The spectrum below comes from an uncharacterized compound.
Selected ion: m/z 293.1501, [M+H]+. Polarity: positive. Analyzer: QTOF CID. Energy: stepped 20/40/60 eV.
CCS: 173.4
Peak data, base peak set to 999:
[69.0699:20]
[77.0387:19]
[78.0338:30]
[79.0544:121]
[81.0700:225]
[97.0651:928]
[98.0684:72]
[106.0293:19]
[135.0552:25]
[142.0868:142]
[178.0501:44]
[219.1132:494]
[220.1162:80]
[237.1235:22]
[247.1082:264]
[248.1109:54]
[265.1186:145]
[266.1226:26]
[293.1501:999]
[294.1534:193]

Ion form [M+H]+; neutral M computed as 293.1501 - 1.0073 = 292.1428.
10 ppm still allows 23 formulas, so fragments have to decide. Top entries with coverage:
C8H20N8O2S -0.6 ppm, 82%
C15H20N2O4 +1.8 ppm, 85%
C9H21N6O3P +5.3 ppm, 83%
Tied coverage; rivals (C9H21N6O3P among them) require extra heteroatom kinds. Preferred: C15H20N2O4, +1.8 ppm, RDBE 7.
Interpreting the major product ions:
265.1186 C13H17N2O4+, loss of ethylene (C2H4)
247.1082 C13H15N2O3+, loss of ethanol (C2H6O)
219.1132 C12H15N2O2+, loss of C3H6O2 (methyl acetate or propionic acid)
97.0651 C6H9O+, loss of C9H12N2O3
81.0700 C6H9+, loss of C9H12N2O4
Substructures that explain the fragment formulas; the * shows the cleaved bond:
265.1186 *OC(=O)c1ccc(C(=O)NCC2CCCOC2)nc1
247.1082 *C(=O)c1ccc(C(=O)NCC2CCCOC2)nc1
219.1132 *c1ccc(C(=O)NCC2CCCOC2)nc1
97.0651 *CC1CCCOC1
Answer: C15H20N2O4, CCOC(=O)c1ccc(C(=O)NCC2CCCOC2)nc1
